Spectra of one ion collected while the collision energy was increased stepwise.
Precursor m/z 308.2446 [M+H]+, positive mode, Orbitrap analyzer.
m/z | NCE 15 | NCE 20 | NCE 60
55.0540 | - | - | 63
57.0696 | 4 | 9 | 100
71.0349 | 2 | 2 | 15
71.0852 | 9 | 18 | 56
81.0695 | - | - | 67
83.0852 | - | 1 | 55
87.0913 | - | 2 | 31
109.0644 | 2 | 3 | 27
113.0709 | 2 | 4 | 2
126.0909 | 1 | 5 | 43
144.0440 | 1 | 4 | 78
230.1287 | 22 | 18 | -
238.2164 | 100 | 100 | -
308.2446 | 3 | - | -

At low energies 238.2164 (C15H28NO+) dominates the spectrum; 57.0696 (C4H9+) does so at high energies.
1. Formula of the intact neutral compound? C16H29N5O
2. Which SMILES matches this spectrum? CC(C)CCCC(C)NC(=O)C1(n2cnnn2)CCCCC1
